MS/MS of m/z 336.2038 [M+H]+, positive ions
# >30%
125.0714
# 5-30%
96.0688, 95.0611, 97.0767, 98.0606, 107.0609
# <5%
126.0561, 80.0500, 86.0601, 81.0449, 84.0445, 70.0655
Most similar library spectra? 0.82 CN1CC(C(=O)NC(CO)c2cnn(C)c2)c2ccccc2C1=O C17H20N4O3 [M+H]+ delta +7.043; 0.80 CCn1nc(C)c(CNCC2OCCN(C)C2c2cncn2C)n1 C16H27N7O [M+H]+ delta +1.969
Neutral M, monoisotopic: 335.1957
Formula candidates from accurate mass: C16H25N5O3 (+2.3 ppm), C11H25F4N5O2 (+6.2 ppm), C11H23F2N9O (-8.5 ppm); 18 CHNOPSFCl formulas within 10 ppm
Anyone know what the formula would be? C16H25N5O3
Can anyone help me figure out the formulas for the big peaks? 125.0714 C6H9N2O+; 98.0606 C5H8NO+; 97.0767 C5H9N2+; 96.0688 C5H8N2+; 95.0611 C5H7N2+
RDBE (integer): 7
Structural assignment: COCc1cc(CNCC2OCCN(C)C2c2ccnn2C)no1
Instrument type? Bruker timsTOF Pro 2
Which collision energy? 60 eV
Collision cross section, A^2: 176.7
